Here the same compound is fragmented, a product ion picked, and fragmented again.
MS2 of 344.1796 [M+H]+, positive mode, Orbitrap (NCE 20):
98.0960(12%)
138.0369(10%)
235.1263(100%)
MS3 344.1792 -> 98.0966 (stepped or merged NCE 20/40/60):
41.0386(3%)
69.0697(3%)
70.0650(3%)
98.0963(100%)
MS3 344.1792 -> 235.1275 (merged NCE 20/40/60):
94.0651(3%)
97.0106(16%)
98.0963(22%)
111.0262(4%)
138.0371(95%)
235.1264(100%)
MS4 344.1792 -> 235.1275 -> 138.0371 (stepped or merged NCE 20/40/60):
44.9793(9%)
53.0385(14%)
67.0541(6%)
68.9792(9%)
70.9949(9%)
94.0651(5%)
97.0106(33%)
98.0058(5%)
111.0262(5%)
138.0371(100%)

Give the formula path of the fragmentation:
C19H26N3OS+ -(C13H14N2OS)-> C6H12N+
C19H26N3OS+ -(C6H7NO)-> C13H19N2S+ -(C6H11N)-> C7H8NS+
Chemical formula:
C19H25N3OS
Name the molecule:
2-{[1-({4H,5H,6H-cyclopenta[d][1,3]thiazol-2-yl}methyl)piperidin-4-yl]methoxy}-3-methylpyridine
Which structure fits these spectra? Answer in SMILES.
Cc1cccnc1OCC1CCN(Cc2nc3c(s2)CCC3)CC1
